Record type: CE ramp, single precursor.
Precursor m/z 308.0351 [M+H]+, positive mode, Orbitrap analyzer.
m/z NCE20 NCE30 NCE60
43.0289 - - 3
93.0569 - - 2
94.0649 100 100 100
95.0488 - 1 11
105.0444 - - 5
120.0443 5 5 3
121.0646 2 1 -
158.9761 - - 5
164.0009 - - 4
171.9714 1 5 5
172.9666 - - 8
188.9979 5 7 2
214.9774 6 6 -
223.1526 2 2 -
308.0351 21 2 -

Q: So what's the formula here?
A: C14H11Cl2N3O
Q: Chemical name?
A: 2,3-dichlorobenzaldehyde N-phenylsemicarbazone
Q: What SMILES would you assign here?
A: O=C(NN=Cc1cccc(Cl)c1Cl)Nc1ccccc1
